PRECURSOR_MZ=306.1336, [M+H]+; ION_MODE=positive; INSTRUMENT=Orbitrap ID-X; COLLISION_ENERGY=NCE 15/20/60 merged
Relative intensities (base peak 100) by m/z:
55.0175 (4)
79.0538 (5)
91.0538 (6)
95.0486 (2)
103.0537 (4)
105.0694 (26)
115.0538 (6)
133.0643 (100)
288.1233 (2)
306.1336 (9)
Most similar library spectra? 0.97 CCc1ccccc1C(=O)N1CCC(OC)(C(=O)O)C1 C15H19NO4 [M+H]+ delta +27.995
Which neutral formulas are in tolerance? C16H19NO5 (0.0 ppm), C11H20ClN5O3 (+2.8 ppm), C17H23NS2 (-2.8 ppm), C11H19F4NO4 (+4.3 ppm); 16 CHNOPSFCl formulas within 5 ppm
Candidate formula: C16H19NO5
Formula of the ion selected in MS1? C16H20NO5+
Assigned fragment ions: 133.0643 C9H9O+; 105.0694 C8H9+; 91.0538 C7H7+
Which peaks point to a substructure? 91.0538 = benzyl/tropylium
What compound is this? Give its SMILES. O=C(O)CC1COCCN1C(=O)C1OCCc2ccccc21
